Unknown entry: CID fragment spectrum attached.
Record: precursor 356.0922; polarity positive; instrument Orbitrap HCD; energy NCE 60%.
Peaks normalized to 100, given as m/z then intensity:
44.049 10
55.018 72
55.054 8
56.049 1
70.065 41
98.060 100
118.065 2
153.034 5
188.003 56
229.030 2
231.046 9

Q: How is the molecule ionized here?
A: [M+H]+
Q: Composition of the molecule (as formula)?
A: C16H19Cl2N3O2
Q: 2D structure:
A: O=C1CCCC(C(=O)N2CCN(c3c(Cl)cccc3Cl)CC2)N1
Q: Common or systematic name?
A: (6R)-6-[4-(2,6-dichlorophenyl)piperazine-1-carbonyl]piperidin-2-one
